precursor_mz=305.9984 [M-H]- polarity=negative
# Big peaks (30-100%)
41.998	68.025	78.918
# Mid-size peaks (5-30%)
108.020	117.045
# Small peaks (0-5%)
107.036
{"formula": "C11H10BrN5O", "fragments": "78.918 Br-, 68.025 C2H2N3-, 41.998 CNO-", "rdbe": "9", "smiles": "O=C(Cn1cncn1)NN=Cc1cccc(Br)c1", "name": "N'-(3-bromobenzylidene)-2-(1H-1,2,4-triazol-1-yl)acetohydrazide", "instrument": "Orbitrap ID-X", "collision_energy": "60% (normalized)"}
